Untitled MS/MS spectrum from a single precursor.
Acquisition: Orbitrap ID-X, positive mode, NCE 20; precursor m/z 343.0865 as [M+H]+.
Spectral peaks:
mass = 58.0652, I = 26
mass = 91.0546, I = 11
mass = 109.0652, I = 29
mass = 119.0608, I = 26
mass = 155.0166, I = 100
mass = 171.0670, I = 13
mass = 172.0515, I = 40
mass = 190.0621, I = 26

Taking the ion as [M+H]+, the neutral mass is 343.0865 - 1.0073 = 342.0792 Da.
5 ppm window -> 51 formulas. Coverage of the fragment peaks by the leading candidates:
C8H16ClFN8O2S +0.8 ppm, 100%
C16H14N4O3S +1.6 ppm, 100%
C13H15FN4O4S -1.7 ppm, 100%
C11H9F3N8O2 -2.4 ppm, 100%
C12H13F2N6O2P -3.9 ppm, 100%
Coverage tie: C16H14N4O3S and C11H9F3N8O2. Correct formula C16H14N4O3S, mass error +1.6 ppm, RDBE 12.
Diagnostic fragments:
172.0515 C9H6N3O+, loss of C7H9NO2S
171.0670 C9H7N4+, loss of C7H8O3S
155.0166 C7H7O2S+, loss of C9H8N4O
91.0546 C7H7+, loss of C9H8N4O3S
Likely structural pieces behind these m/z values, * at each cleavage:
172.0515 *C(=O)c1cnn(-c2ccccc2)n1
155.0166 *S(=O)(=O)c1ccc(C)cc1
91.0546 *c1ccc(C)cc1
Structure: c1cc(S(=O)(=O)NC(=O)c2cnn(-c3ccccc3)n2)ccc1C (C16H14N4O3S).
